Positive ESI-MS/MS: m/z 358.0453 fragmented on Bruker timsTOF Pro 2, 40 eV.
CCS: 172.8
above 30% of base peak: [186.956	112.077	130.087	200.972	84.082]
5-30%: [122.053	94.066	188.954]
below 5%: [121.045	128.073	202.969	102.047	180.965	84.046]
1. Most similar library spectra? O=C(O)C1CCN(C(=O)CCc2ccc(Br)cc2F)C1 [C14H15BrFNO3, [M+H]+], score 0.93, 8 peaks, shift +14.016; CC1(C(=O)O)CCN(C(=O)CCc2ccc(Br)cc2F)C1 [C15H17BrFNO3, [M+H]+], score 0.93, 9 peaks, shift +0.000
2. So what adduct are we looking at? [M+H]+
3. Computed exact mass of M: 357.0376
4. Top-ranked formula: C15H17BrFNO3
5. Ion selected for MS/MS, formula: C15H18BrFNO3+
6. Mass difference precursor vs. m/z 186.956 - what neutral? C8H13NO3
7. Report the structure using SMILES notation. O=C(O)C1CCN(C(=O)CCc2ccc(Br)cc2F)CC1
